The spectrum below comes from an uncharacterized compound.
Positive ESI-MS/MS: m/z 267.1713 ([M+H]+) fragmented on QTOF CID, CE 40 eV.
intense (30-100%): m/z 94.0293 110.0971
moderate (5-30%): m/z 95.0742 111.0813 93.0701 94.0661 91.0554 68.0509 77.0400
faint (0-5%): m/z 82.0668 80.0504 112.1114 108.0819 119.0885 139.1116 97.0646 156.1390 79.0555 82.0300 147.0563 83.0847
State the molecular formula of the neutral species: C14H22N2O3. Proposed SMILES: CCOC1CC(O)(CNC(=O)c2ccc[nH]2)C1(C)C.
